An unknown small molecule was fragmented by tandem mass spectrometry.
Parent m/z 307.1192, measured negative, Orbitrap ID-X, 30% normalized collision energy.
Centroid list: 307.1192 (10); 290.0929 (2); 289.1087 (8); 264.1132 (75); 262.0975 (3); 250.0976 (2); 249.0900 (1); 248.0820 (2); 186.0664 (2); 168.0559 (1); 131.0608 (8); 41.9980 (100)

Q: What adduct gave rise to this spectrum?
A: [M-H]-
Q: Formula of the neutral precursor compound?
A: C17H16N4O2
Q: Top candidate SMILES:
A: NC(=O)Cn1c(CNC(=O)c2ccccc2)nc2ccccc21
